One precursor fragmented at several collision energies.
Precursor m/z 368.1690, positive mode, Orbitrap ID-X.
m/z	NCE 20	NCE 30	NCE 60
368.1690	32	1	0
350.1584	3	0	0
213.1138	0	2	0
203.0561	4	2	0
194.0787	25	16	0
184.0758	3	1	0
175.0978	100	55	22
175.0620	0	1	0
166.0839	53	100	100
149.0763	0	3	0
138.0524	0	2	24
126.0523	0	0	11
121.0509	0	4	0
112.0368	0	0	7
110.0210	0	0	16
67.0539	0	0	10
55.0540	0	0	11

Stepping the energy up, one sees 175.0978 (C9H11N4+) lose its lead to 166.0839 (C7H11F3N+).
Which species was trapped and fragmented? [M+H]+. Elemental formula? C17H20F3N5O. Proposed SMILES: Cn1cnc(-c2cccc(NC(=O)C3CCCN(CC(F)(F)F)C3)c2)n1.
